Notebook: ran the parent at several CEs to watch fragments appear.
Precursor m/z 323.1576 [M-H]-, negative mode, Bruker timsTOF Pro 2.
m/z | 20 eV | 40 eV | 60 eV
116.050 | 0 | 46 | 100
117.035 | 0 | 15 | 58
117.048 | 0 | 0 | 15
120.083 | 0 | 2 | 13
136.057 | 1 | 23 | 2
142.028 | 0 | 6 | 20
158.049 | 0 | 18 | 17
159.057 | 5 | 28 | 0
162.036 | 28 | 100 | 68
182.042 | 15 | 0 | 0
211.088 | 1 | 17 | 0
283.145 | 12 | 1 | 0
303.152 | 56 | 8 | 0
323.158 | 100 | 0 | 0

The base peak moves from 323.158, C17H21F2N2O2-, at the lowest energy to 116.050, C8H6N-, at the highest.
Fragmentation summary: 303.152 C17H20FN2O2-, 283.145 C17H19N2O2-, 211.088 C13H11N2O-, 182.042 C9H6F2NO-, 162.036 C9H5FNO-, 159.057 C9H7N2O-, 158.049 C6H7FN2O2-, 142.028 C9H4NO-
What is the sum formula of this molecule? C17H22F2N2O2
Output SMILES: O=C(NC(c1ccccc1)C(F)F)N1CCC(O)CC12CCC2
